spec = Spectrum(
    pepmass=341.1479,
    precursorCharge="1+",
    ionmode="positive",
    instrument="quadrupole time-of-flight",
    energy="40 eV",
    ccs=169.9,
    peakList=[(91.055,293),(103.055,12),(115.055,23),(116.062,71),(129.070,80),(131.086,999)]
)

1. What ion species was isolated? [M+H]+
2. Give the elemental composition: C17H19F3N2O2
3. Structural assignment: Cc1ccccc1C1(C(=O)N2CC(C(N)=O)C(C(F)(F)F)C2)CC1
